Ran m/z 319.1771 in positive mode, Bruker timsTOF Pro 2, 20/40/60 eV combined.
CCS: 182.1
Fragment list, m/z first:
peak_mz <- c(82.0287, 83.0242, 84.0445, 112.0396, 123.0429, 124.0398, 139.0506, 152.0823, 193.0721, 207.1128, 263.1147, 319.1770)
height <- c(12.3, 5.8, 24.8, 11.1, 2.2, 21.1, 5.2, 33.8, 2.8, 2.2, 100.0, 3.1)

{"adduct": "[M+H]+", "neutral_mass": "318.1692", "formula": "C16H22N4O3", "neutral_losses": "C4H8 (butene) to 263.1147", "rdbe": "8", "smiles": "CCCc1nc(-c2noc(C3CC(=O)N(C(C)(C)C)C3)n2)co1"}
